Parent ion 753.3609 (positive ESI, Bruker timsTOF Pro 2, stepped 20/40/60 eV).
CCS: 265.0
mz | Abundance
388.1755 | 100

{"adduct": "[2M+Na]+", "formula": "C20H23N5O2", "precursor_ion": "C40H46N10NaO4+", "fragments": "388.1755 C20H23N5NaO2+"}
